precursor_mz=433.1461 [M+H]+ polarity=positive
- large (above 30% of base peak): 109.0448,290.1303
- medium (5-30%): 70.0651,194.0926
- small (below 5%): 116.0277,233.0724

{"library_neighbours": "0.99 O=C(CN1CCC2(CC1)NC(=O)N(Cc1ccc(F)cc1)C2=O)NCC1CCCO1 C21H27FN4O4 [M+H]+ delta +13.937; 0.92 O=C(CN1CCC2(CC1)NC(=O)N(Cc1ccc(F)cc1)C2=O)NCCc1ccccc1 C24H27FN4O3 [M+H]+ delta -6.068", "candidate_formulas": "C13H29ClN6O4S2 (+1.9 ppm), C19H21FN6O3S (+1.9 ppm), C18H26ClFN4O3S (-2.3 ppm), C19H30ClN2O3PS (-3.5 ppm), C16H33O7PS2 (-4.0 ppm); 118 CHNOPSFCl formulas within 5 ppm", "formula": "C19H21FN6O3S", "smiles": "Cc1nnc(NC(=O)CN2CCC3(CC2)NC(=O)N(Cc2ccc(F)cc2)C3=O)s1", "instrument": "Orbitrap ID-X", "collision_energy": "NCE 60%"}
